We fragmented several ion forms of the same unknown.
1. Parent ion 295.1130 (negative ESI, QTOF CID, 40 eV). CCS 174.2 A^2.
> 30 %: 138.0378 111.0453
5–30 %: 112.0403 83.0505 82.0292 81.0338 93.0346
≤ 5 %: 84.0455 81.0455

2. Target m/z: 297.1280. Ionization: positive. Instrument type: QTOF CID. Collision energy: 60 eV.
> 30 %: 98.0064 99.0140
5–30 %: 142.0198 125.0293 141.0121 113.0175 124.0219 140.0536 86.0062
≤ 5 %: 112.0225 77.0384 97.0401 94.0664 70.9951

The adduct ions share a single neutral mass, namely 296.1203 from 295.1130 as [M-H]-, 296.1207 from 297.1280 as [M+H]+.
Neutral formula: C14H20N2O3S
Exercise: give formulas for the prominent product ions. from the [M+H]+ precursor, 142.0198 C5H6N2OS+; 141.0121 C5H5N2OS+; 125.0293 C6H7NS+; 99.0140 C4H5NS+; 98.0064 C4H4NS+
Structure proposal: O=C(NC1(CCO)CCOC1)c1cnc(CC2CC2)s1
